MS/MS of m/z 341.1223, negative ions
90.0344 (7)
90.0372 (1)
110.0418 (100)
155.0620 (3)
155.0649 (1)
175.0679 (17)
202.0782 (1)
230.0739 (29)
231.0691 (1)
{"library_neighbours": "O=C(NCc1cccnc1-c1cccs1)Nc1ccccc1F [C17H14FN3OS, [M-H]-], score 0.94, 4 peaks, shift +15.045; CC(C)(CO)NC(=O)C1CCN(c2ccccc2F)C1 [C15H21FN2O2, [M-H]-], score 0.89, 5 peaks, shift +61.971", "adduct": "[M-H]-", "formula": "C18H16F2N4O", "groups": "urea; benzene ring; imidazole; aryl fluoride", "smiles": "Cc1nccn1-c1ccc(CNC(=O)Nc2ccccc2F)cc1F", "instrument": "Bruker timsTOF Pro 2", "collision_energy": "20/40/60 eV combined", "ccs": "186.1"}
